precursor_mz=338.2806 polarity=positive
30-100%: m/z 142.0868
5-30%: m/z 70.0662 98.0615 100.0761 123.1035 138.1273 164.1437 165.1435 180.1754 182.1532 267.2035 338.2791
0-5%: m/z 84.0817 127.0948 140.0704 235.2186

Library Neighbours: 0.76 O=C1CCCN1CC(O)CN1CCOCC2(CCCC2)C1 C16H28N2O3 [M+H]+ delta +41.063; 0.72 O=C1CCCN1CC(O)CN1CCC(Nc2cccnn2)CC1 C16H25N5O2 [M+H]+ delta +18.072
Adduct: [M+H]+
Formula: C19H35N3O2
Rdbe: 4
Smiles: O=C1CCCN1CC(O)CN1CCC(CCCN2CCCC2)CC1
Instrument: Bruker timsTOF Pro 2
Collision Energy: 40 eV
Ccs: 189.4
